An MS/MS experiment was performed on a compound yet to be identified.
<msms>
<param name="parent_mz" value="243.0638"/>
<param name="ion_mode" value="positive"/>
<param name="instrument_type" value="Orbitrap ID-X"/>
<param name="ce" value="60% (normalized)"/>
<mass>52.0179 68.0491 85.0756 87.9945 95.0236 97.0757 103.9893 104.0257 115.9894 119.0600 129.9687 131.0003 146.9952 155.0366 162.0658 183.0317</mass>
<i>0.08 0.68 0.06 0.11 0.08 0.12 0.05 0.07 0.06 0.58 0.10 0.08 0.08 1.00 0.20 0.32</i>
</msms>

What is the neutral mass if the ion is [M+H]+? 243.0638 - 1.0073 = 242.0565 Da.
Formula: C9H11ClN4O2, -2.2 ppm, RDBE 6 (one of 14 candidates at 5 ppm).
Going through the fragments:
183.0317 C8H8ClN2O+, loss of CH4N2O
162.0658 C8H8N3O+, loss of CH4ClNO
129.9687 C4HClNO2+, loss of C5H11N3
97.0757 C5H9N2+, loss of C4H3ClN2O2
68.0491 C4H6N+, loss of C5H6ClN3O2
Candidate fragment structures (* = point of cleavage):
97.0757 *CN1CCCC1=N
68.0491 *CCCC(*)=N
Chemical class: Pyrimidines and pyrimidine derivatives
Everything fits Tipiracil, C9H11ClN4O2, SMILES N=C1CCCN1Cc1nc(O)nc(O)c1Cl.
